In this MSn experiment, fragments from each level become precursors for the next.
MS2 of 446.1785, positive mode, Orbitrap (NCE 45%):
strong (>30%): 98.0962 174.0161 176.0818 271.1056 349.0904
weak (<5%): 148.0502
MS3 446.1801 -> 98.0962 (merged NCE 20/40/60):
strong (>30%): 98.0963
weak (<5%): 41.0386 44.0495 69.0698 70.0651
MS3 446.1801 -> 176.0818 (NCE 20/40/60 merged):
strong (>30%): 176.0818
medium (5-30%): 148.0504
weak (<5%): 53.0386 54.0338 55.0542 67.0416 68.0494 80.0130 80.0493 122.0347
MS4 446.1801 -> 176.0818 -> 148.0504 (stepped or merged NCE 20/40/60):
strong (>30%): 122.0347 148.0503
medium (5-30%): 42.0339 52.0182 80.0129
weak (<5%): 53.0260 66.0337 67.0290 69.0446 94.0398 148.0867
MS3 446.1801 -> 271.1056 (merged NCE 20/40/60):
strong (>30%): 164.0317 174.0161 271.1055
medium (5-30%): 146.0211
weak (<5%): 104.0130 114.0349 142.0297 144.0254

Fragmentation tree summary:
C22H23F3N5O2+ -(C16H11F3N4O2)-> C6H12N+
C22H23F3N5O2+ -(C13H13F3N2O)-> C9H10N3O+ -(C2H4)-> C7H6N3O+
C22H23F3N5O2+ -(C9H9N3O)-> C13H14F3N2O+
Question: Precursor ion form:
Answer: [M+H]+
Question: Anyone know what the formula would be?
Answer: C22H22F3N5O2
Question: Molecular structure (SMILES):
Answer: O=C(c1ccc(C(F)(F)F)nc1)N1CCC(COc2ccc3nc(C4CC4)cn3n2)CC1
